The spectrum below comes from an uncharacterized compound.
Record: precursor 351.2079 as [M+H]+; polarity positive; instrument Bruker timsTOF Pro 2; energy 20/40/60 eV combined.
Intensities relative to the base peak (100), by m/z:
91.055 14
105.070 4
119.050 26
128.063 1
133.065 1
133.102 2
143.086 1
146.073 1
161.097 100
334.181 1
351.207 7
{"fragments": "161.097 C11H13O+, 119.050 C8H7O+, 105.070 C8H9+, 91.055 C7H7+", "formula": "C22H26N2O2", "smiles": "CC1(C)Cc2cccc(CNCc3cccc(N4CCCC4=O)c3)c2O1"}
